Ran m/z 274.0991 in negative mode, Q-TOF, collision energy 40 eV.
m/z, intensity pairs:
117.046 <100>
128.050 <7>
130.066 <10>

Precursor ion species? [M-H]-. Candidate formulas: C17H13N3O (+1.9 ppm), C7H14FN9S (-4.8 ppm), C7H19F2N5S2 (+5.0 ppm), C13H19ClFNO2 (-8.9 ppm); 22 CHNOPSFCl formulas within 10 ppm. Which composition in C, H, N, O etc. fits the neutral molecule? C17H13N3O. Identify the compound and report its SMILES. N#Cc1ccc(NC(=O)Cc2c[nH]c3ccccc23)cc1. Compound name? N-(4-cyanophenyl)-2-(1H-indol-3-yl)acetamide.
